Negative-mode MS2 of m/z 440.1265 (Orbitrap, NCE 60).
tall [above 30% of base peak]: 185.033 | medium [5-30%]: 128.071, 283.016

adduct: [M-H]-
neutral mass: 441.1334
precursor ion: C20H21F3N3O3S-
fragments: 283.016 C12H6F3N2OS-, 128.071 C6H10NO2-
formula: C20H22F3N3O3S
rdbe: 10
groups: ester, amide, aniline nitrogen, benzene ring, piperidine, thiazole, trifluoromethyl
smiles: CCOC(=O)C1CCN(C(=O)Cc2csc(Nc3cccc(C(F)(F)F)c3)n2)CC1
